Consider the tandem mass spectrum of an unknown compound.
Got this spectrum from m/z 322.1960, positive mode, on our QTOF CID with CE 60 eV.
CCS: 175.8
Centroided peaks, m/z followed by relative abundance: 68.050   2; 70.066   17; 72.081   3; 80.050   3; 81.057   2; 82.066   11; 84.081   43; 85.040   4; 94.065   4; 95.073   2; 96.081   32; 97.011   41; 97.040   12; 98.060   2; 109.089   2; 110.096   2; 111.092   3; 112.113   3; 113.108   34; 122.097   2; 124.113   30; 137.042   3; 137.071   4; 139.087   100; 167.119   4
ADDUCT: [M+H]+
FORMULA: C17H27N3OS
SMILES: CC(CNC(=O)N1CCC(N2CCCC2)C1)Cc1cccs1
